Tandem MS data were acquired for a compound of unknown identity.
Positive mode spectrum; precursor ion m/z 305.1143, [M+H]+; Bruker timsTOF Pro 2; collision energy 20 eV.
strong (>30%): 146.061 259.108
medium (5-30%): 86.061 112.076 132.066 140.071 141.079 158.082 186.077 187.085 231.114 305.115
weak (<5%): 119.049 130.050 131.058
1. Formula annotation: C15H16N2O5
2. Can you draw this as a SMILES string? O=C(C(C)Oc1ccccc1C#N)N1CCOC(C(=O)O)C1
